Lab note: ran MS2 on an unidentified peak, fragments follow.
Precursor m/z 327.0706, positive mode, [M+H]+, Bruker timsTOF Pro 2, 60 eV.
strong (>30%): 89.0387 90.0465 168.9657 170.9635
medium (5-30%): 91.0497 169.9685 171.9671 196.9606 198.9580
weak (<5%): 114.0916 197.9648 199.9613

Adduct [M+H]+ -> M = 327.0706 - 1.0073 = 326.0633 Da
Allowing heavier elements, C14H19BrN2O2 fits at +1.0 ppm (RDBE 6).
Fragment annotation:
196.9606 C8H6BrO+, loss of C6H14N2O
168.9657 C7H6Br+, loss of C7H14N2O2
90.0465 C7H6+, loss of C7H14BrN2O2
89.0387 C7H5+, loss of C7H15BrN2O2
Assign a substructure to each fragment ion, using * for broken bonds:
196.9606 *C(=O)c1ccc(Br)cc1C
168.9657 *c1ccc(Br)cc1C
90.0465 *c1ccc(*)c(C)c1
89.0387 *c1ccc(*)c(C)c1
Pretty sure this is 4-bromo-2-methyl-N-[(4-methylmorpholin-2-yl)methyl]benzamide, C14H19BrN2O2, SMILES Cc1cc(Br)ccc1C(=O)NCC1CN(C)CCO1.
